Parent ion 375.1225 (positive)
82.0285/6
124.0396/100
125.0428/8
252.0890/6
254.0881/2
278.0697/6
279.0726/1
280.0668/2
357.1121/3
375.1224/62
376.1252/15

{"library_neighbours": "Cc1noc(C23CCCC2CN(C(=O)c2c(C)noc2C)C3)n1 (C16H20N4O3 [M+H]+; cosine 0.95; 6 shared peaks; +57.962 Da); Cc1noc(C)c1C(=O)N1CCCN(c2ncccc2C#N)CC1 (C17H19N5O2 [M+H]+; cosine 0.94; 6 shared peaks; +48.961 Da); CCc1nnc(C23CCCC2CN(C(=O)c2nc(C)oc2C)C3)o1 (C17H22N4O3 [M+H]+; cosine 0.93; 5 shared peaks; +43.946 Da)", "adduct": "[M+H]+", "neutral_mass": "374.1146", "formula": "C18H19ClN4O3", "groups": "amide; benzene ring; pyrimidine; aryl chloride", "smiles": "CCCN(Cc1nc2cc(Cl)ccc2c(=O)[nH]1)C(=O)c1c(C)noc1C", "instrument": "Bruker timsTOF Pro 2", "collision_energy": "20 eV", "ccs": "187.0"}
